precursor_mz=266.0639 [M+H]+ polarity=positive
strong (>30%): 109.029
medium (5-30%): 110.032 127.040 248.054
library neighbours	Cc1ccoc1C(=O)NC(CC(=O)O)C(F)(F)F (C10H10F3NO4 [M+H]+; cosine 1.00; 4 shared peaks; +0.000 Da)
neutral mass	265.0562
formula	C10H10F3NO4
fragments	248.054 C10H9F3NO3+, 109.029 C6H5O2+
smiles	Cc1ccc(C(=O)NC(CC(=O)O)C(F)(F)F)o1
instrument	Bruker timsTOF Pro 2
collision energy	20 eV
ccs	148.3
